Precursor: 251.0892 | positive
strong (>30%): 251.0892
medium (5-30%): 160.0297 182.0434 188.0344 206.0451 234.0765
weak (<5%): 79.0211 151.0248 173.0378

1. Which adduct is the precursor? [M+Na]+
2. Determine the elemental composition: C11H16O5
3. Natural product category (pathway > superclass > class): Polyketides / Cyclic polyketides / 2-pyrone derivatives
4. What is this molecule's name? (7S,8R)-(-)-Chlamydospordiol
5. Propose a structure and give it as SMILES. c1c(OC)c(CO)c(C(C)C(C)O)oc1=O
6. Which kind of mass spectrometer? Orbitrap ID-X
7. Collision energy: 20% (normalized)
